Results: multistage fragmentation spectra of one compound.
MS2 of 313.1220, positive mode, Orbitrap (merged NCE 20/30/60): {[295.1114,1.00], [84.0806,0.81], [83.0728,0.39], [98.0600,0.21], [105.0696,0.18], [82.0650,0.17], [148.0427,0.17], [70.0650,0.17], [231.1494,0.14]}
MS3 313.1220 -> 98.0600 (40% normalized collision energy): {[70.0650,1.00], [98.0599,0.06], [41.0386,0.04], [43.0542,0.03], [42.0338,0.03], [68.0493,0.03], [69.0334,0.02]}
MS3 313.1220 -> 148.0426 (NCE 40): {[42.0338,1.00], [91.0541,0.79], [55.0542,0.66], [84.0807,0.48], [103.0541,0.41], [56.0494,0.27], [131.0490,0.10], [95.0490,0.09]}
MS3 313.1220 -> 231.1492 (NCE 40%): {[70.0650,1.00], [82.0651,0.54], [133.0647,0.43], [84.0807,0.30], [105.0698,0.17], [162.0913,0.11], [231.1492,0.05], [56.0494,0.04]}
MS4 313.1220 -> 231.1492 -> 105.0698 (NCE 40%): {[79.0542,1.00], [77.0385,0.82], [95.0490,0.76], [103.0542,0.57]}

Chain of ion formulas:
C14H21N2O4S+ -(C9H11NO2)-> C5H10NO2S+
Adduct	[M+H]+
Formula	C14H20N2O4S
Smiles	O=C(O)c1cccc(CCNS(=O)(=O)N2CCCCC2)c1
